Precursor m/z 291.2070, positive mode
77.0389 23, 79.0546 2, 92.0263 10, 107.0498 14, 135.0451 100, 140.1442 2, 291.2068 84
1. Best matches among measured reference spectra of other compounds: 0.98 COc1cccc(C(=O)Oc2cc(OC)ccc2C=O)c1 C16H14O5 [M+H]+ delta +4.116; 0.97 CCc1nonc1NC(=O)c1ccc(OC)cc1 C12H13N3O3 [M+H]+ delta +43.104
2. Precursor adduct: [M+H]+
3. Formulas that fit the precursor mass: C17H26N2O2 (+1.0 ppm), C14H27FN2O3 (-2.9 ppm), C12H27ClN6 (+4.0 ppm), C15H31O3P (-4.7 ppm), C10H23FN8O (+6.3 ppm); 8 CHNOPSFCl formulas within 10 ppm
4. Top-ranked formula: C17H26N2O2
5. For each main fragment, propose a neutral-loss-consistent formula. 135.0451 C8H7O2+; 107.0498 C7H7O+; 77.0389 C6H5+
6. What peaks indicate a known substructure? 135.0451 = methylenedioxybenzyl or methoxybenzoyl, 77.0389 = phenyl
7. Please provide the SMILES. COc1ccc(C(=O)NCC2CCCN(C(C)C)C2)cc1
8. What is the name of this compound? 4-methoxy-N-{[1-(propan-2-yl)piperidin-3-yl]methyl}benzamide
9. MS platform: Bruker timsTOF Pro 2
10. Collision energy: 20/40/60 eV combined
11. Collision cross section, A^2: 170.8
